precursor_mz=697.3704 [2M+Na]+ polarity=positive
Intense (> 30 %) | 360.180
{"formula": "C19H23N5O", "fragments": "360.180 C19H23N5NaO+", "instrument": "Bruker timsTOF Pro 2", "collision_energy": "20/40/60 eV combined", "ccs": "256.8"}
